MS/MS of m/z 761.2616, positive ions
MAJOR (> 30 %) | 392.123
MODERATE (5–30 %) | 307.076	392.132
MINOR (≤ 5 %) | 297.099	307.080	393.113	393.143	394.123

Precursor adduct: [2M+Na]+. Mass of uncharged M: 369.1358. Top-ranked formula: C16H23N3O5S. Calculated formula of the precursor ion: C32H46N6NaO10S2+. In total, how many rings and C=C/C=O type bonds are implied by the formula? 7. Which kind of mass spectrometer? Bruker timsTOF Pro 2. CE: 60 eV. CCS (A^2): 271.1.
